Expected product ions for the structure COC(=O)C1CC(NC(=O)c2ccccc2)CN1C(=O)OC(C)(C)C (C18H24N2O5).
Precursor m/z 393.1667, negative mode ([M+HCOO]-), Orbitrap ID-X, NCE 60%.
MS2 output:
intense [over 30%] | 44.9976 [CHO2-]
moderate [5 to 30%] | 120.0447; 41.9980 [CNO-]; 112.0034 [C4H2NO3-]; 187.0867
